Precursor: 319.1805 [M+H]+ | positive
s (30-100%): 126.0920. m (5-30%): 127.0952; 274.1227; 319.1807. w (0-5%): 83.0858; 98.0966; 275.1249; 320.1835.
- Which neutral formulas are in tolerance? C13H26N4O3S (+2.1 ppm), C15H27ClN2O3 (+6.9 ppm), C8H24F2N8OS (-9.3 ppm); 26 CHNOPSFCl formulas within 10 ppm
- What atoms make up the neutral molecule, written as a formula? C13H26N4O3S
- Which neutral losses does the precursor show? C2H7N (dimethylamine or ethylamine) to 274.1227
- Detected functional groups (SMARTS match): sulfonamide; urea; piperazine
- Top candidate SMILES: CN(C)S(=O)(=O)N1CCN(C(=O)N2CCCCCC2)CC1
- Instrument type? Bruker timsTOF Pro 2
- Collision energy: 20 eV
- CCS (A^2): 167.8
